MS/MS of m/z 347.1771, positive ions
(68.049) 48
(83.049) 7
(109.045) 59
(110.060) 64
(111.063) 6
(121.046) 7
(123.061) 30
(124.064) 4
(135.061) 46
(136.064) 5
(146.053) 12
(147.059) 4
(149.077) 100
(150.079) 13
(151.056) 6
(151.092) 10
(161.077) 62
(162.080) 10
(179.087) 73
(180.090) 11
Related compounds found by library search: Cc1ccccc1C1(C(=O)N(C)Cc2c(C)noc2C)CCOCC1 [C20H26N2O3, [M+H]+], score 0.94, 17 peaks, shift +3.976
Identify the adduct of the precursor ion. [M+H]+
Monoisotopic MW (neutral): 346.1693
Possible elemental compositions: C19H23FN2O3 (+1.6 ppm), C14H27ClN6S (-2.4 ppm), C15H27F4O2P (+3.9 ppm), C14H26N4O4S (+6.8 ppm); 55 CHNOPSFCl formulas within 10 ppm
Formula: C19H23FN2O3
Which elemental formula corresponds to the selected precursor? C19H24FN2O3+
Molecule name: N-[(3,5-dimethyl-1,2-oxazol-4-yl)methyl]-4-(3-fluorophenyl)-N-methyloxane-4-carboxamide
Proposed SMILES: Cc1noc(C)c1CN(C)C(=O)C1(c2cccc(F)c2)CCOCC1
Which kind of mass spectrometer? Bruker timsTOF Pro 2
Which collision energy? 40 eV
CCS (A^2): 178.5
